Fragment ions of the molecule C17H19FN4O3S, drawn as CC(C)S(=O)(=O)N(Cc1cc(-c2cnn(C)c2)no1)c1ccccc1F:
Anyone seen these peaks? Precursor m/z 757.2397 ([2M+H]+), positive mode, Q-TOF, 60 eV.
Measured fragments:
108.057	49
148.049	48	C7H6N3O+
162.069	100
275.117	8
Ion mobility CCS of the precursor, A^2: 255.5
